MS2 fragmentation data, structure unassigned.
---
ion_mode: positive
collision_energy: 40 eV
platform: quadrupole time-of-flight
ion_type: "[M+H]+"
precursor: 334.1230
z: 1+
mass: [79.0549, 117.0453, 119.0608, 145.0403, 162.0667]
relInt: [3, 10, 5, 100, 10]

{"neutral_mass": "333.1147", "precursor_ion": "C16H20N3O3S+", "fragments": "162.0667 C8H8N3O+; 145.0403 C8H5N2O+; 119.0608 C7H7N2+; 117.0453 C7H5N2+", "formula": "C16H19N3O3S", "rdbe": "9", "groups": "amide; sulfone; benzene ring; imidazole", "smiles": "O=C(NC1CCS(=O)(=O)C2(CCC2)C1)c1ccc2[nH]cnc2c1"}
